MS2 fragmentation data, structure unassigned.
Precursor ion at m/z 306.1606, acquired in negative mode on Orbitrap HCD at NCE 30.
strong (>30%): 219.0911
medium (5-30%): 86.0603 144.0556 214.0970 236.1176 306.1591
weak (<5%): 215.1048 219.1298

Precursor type [M-H]-; M(neutral) = 306.1606 + 1.0073 = 307.1679 Da.
Neutral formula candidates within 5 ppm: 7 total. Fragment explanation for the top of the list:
C9H19F2N9O -0.6 ppm, 94%
C11H22F5N3O -1.4 ppm, 94%
C19H21N3O -1.9 ppm, 99%
Unlike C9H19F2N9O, C19H21N3O can explain m/z 144.0556, namely as C8H6N3-.
C19H21N3O explains the most fragment signal, so it is taken as the formula (-1.9 ppm, 11 rings plus double bonds).
The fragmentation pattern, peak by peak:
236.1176 C15H14N3-, loss of C4H6O
219.0911 C15H11N2-, loss of C4H9NO
214.0970 C12H12N3O-, loss of toluene (C7H8)
144.0556 C8H6N3-, loss of C11H14O
86.0603 C4H8NO-, loss of C15H12N2
Rough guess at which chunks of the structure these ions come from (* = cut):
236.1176 *NC(Cc1ccccc1)c1nc2ccccc2[nH]1
219.0911 *C(Cc1ccccc1)c1nc2ccccc2[nH]1
214.0970 *C(NC(=O)C(C)C)c1nc2ccccc2[nH]1
144.0556 *NC(*)c1nc2ccccc2[nH]1
ID: CC(C)C(=O)NC(Cc1ccccc1)c1nc2ccccc2[nH]1  FORMULA: C19H21N3O
